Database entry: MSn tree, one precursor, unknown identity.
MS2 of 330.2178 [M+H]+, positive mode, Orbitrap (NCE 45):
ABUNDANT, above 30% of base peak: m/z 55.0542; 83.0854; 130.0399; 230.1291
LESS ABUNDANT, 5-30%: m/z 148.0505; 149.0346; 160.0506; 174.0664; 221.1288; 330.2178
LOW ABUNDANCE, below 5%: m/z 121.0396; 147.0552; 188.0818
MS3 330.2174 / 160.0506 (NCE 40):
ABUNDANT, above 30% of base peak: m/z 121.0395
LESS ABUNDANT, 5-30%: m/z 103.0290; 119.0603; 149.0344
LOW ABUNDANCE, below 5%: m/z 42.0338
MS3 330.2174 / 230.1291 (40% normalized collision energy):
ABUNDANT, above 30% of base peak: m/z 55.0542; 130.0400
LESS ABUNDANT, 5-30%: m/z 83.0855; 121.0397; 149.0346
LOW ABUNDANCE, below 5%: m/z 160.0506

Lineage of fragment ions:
C19H28N3O2+, minus C11H22O gives C8H6N3O+
C19H28N3O2+, minus C6H12O gives C13H16N3O+
formula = C19H27N3O2
smiles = CC(C)CC1COC(c2cccc(C3=NC(CC(C)C)CO3)n2)=N1
